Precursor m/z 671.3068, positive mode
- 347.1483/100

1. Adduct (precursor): [2M+Na]+
2. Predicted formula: C18H20N4O2
3. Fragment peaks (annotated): 347.1483 C18H20N4NaO2+
4. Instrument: Bruker timsTOF Pro 2
5. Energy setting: 20 eV
6. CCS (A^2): 250.0
